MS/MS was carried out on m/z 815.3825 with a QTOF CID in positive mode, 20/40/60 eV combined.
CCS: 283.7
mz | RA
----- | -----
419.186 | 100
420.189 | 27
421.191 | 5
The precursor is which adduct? [2M+Na]+. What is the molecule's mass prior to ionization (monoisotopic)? 396.1962. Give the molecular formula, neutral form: C22H25FN4O2.
